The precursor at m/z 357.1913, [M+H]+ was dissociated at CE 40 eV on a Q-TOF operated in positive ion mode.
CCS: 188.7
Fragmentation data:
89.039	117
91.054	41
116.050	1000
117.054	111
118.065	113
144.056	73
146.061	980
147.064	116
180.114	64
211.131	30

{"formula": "C19H24N4O3", "smiles": "COCCn1cc(C2OCCC2NCc2ccc(C#N)cc2OC)cn1"}
